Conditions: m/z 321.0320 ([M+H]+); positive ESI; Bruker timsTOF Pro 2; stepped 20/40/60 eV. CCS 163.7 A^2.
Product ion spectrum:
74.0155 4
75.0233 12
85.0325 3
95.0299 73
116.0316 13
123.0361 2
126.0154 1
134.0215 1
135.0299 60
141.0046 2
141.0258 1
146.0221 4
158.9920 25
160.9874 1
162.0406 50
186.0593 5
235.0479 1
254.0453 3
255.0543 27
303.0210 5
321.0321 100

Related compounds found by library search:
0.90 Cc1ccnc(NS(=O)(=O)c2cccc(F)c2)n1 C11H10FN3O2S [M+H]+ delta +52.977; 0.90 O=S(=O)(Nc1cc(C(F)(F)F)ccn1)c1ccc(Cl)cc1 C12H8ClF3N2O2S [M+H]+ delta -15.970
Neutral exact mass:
320.0243
Based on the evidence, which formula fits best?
C12H8F4N2O2S
What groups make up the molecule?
sulfonamide, benzene ring, pyridine, trifluoromethyl, aryl fluoride
What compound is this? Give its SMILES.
c1cnc(NS(=O)(=O)c2cccc(F)c2)cc1C(F)(F)F
